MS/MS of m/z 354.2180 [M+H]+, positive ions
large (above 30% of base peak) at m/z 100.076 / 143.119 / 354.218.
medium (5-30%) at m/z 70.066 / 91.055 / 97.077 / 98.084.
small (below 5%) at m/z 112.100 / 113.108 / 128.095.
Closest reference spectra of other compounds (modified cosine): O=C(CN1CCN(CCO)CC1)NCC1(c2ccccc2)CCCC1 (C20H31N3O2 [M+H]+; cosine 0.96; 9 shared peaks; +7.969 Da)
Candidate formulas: C21H27N3O2 (+1.1 ppm), C14H24FN9O (+5.5 ppm), C17H33ClFNO3 (-7.3 ppm), C18H28F5N (-9.8 ppm); 31 CHNOPSFCl formulas within 10 ppm
Elemental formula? C21H27N3O2
Assign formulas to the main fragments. 143.119 C7H15N2O+, 100.076 C5H10NO+, 98.084 C5H10N2+
Fingerprint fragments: 91.055 = benzyl/tropylium
Suggested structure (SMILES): O=C(CN1CCN(CCO)CC1)N(Cc1ccccc1)c1ccccc1
Instrument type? Bruker timsTOF Pro 2
Energy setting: 20/40/60 eV combined
Collision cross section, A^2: 189.2
